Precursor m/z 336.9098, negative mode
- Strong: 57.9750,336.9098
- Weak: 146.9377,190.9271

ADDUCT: [M-H]-
NEUTRAL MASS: 337.9183
FORMULA: C12H7BrN2OS2
PRECURSOR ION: C12H6BrN2OS2-
RDBE: 10
SMILES: O=c1[nH]c(=S)[nH]c2scc(-c3ccc(Br)cc3)c12
NAME: 5-(4-bromophenyl)-2-thioxo-2,3-dihydrothieno[2,3-d]pyrimidin-4(1H)-one
INSTRUMENT: Orbitrap ID-X
COLLISION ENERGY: NCE 20%
